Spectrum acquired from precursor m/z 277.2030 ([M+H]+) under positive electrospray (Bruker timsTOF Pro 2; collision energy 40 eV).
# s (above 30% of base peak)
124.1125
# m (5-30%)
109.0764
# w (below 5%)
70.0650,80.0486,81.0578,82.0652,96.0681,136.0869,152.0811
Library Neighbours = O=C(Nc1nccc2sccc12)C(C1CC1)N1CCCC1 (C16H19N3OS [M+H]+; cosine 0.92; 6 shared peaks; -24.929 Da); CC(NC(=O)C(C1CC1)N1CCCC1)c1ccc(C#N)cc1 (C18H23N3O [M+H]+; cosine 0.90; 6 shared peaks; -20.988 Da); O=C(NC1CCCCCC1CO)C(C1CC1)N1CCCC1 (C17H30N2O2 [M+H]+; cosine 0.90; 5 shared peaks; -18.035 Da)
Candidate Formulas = C15H24N4O (+2.6 ppm), C14H29ClN2O (-4.0 ppm), C8H21FN10 (+8.2 ppm); 8 CHNOPSFCl formulas within 10 ppm
Formula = C15H24N4O
Smiles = Cn1ccnc1CCNC(=O)C(C1CC1)N1CCCC1
